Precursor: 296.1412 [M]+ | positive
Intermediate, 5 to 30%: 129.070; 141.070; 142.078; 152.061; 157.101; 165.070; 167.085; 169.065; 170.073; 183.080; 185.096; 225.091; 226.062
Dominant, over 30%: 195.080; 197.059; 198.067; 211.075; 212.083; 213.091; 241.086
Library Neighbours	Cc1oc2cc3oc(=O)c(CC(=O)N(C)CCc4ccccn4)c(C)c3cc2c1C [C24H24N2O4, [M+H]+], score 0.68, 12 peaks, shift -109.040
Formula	C19H20O3
Precursor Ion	C19H20O3+
Rdbe	10
Smiles	CC(C)=CCc1c(O)cc2oc3cc(C)cc(O)c3c2c1C
Instrument	Orbitrap ID-X
Collision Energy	60% (normalized)
